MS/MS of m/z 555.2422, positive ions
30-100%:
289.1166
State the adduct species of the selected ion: [2M+Na]+
What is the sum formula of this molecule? C13H18N2O4
Which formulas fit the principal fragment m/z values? 289.1166 C13H18N2NaO4+
MS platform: Bruker timsTOF Pro 2
Collision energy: 20/40/60 eV combined
CCS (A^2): 238.5
